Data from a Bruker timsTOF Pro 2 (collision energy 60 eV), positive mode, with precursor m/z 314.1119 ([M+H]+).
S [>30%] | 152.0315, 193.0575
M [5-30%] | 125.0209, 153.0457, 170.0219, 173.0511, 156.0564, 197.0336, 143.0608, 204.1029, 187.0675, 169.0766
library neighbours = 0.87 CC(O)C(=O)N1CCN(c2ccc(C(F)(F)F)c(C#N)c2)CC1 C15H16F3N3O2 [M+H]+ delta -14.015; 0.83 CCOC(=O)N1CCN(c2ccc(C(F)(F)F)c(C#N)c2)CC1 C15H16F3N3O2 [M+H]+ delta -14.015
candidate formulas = C16H18ClF2NO (+0.4 ppm), C17H16FN3S (-0.9 ppm), C14H14F3N3O2 (+2.6 ppm), C11H15N5O6 (+7.6 ppm); 46 CHNOPSFCl formulas within 10 ppm
formula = C14H14F3N3O2
smiles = OCC(=O)N1CCN(c2ccc(C(F)(F)F)c(C#N)c2)CC1
